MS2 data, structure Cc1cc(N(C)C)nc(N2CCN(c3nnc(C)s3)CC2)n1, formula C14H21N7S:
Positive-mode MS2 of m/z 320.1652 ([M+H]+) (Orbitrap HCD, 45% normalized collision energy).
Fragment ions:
- high (30-100%): 179.1288
- mid (5-30%): 142.0429 / 168.0587 / 205.1446 / 264.1279
- low (0-5%): 144.0804 / 154.0972 / 320.1651
